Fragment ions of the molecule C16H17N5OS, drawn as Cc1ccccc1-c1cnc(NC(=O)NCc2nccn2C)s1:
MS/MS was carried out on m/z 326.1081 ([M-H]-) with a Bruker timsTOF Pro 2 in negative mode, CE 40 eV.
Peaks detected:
135.026; 4
155.062; 51
162.037; 10
189.049; 100
190.058; 5
